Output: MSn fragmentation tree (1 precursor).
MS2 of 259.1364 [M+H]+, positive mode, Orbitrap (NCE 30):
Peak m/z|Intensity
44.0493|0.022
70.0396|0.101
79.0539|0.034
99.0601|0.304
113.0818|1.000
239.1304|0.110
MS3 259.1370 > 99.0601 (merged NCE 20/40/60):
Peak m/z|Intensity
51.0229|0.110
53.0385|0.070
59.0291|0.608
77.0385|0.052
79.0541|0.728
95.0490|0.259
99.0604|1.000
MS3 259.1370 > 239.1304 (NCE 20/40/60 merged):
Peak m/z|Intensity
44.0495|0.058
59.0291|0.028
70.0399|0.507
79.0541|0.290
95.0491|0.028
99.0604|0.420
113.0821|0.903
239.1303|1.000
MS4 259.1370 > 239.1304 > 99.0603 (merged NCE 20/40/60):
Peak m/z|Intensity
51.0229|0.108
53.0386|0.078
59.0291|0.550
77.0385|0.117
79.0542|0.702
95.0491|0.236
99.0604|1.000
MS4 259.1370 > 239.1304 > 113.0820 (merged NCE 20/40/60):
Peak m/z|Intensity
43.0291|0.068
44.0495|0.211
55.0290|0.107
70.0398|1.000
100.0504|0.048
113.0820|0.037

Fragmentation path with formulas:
C11H17F2N4O+ -(C5H9FN4O)-> C6H8F+
C11H17F2N4O+ -(FH)-> C11H16FN4O+ -(C5H8N4O)-> C6H8F+
C11H17F2N4O+ -(FH)-> C11H16FN4O+ -(C7H7FO)-> C4H9N4+
Which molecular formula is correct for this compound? C11H16F2N4O. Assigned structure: CN(Cc1ncn[nH]1)C(=O)C1CCC(F)(F)CC1.
